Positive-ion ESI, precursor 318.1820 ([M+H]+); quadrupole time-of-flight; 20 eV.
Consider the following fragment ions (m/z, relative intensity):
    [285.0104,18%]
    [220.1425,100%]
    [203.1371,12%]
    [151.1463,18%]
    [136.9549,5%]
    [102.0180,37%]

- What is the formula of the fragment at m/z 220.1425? C12H18N3O+
- Which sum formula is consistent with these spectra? C17H23N3O3
- Deduced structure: c1cnc(C(=O)N2CCN(C(=O)C3CCCO3)CC2)c(CC)c1
- Proposed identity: 1-(3-ethylpyridine-2-carbonyl)-4-(oxolane-2-carbonyl)piperazine
